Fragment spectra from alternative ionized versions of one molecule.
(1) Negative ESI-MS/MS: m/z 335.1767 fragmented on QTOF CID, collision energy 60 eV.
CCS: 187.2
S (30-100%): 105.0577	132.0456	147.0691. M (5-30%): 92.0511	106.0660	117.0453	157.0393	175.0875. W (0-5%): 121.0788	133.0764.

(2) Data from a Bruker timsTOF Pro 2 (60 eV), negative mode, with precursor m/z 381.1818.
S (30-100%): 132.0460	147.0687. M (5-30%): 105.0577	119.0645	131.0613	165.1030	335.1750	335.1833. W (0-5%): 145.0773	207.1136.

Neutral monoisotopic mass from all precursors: 336.1840 from 335.1767 as [M-H]-; 336.1836 from 381.1818 as [M+HCOO]-.
FORMULA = C21H24N2O2
FRAGMENTS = from the [M+HCOO]- precursor, 335.1750 C21H23N2O2-, 165.1030 C9H13N2O-, 147.0687 C9H9NO-, 132.0460 C8H6NO-, 131.0613 C8H7N2-
SMILES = CC(=O)Nc1cccc(CN2CCOC3(CCc4ccccc43)C2)c1
